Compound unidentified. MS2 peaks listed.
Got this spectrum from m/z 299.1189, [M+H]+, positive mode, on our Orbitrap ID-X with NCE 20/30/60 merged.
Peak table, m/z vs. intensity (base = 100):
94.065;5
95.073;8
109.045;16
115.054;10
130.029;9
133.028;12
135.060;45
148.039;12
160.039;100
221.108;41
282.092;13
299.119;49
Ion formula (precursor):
C17H16FN2O2+
What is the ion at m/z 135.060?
C9H8F+
Which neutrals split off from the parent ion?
H3N (ammonia) to 282.092
Class-specific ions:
109.045 = fluorobenzyl
Neutral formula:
C17H15FN2O2
Rings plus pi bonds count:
11
What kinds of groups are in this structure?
imide; primary amine; benzene ring; aryl fluoride
Which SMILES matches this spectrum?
NC(Cc1cccc(F)c1)CN1C(=O)c2ccccc2C1=O
